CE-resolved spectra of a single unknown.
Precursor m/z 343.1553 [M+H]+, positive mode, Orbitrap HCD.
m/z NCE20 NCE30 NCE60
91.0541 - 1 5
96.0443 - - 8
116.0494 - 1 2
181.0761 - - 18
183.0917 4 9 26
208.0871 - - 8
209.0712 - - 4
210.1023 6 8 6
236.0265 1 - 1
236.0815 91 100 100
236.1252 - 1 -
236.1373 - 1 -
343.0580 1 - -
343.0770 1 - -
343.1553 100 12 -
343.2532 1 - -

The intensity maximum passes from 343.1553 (C21H19N4O+) at low energy to 236.0815 (C14H10N3O+) at high energy.
FRAGMENTS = 236.0815 C14H10N3O+
FORMULA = C21H18N4O
SMILES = C(NC(=O)Nc1c(-c2ccccc2)nc2ccccn12)c1ccccc1
NAME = 1-BENZYL-3-{2-PHENYLIMIDAZO[1,2-A]PYRIDIN-3-YL}UREA
